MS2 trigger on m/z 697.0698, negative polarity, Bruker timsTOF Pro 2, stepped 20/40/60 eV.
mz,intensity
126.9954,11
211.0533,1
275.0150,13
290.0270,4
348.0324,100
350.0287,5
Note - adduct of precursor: [2M-H]-
Which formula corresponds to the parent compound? C13H16ClNO6S
Please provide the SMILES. O=C(O)CNS(=O)(=O)c1cc(Cl)ccc1OCC1CCOC1
What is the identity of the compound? 2-{5-chloro-2-[(oxolan-3-yl)methoxy]benzenesulfonamido}acetic acid
